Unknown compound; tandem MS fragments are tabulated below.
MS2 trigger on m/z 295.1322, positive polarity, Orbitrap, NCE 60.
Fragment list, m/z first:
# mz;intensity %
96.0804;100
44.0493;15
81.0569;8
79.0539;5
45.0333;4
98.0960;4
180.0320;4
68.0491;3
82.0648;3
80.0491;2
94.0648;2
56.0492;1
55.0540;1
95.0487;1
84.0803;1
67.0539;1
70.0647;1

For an [M+H]+ ion, the uncharged species has mass 295.1322 - 1.0073 = 294.1249 Da.
Elemental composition C14H19ClN4O (+0.6 ppm, RDBE 7), picked from 16 formulas within 5 ppm.
Fragments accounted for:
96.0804 C6H10N+, loss of C8H10ClN3O
81.0569 C5H7N+, loss of C9H13ClN3O
79.0539 C6H7+, loss of C8H13ClN4O
45.0333 C2H5O+, loss of C12H15ClN4
44.0493 C2H6N+, loss of C12H14ClN3O
Proposed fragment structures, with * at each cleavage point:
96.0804 *CC1(C*)CCCN1
The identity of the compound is COCC1(CNc2nc(C)c(C#N)cc2Cl)CCCN1, formula C14H19ClN4O.
